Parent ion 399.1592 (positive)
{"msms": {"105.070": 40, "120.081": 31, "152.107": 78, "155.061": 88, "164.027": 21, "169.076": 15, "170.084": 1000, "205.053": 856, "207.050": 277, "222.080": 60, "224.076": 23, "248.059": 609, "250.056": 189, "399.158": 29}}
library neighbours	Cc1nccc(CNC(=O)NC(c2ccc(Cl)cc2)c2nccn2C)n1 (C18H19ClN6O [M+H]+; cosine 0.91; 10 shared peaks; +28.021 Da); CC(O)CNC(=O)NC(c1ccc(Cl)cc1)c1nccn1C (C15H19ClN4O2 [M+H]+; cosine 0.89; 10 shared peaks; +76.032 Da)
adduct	[M+H]+
formula	C21H23ClN4O2
smiles	COCc1ccccc1CNC(=O)NC(c1ccc(Cl)cc1)c1nccn1C
instrument	Bruker timsTOF Pro 2
collision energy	20/40/60 eV combined
ccs	189.6
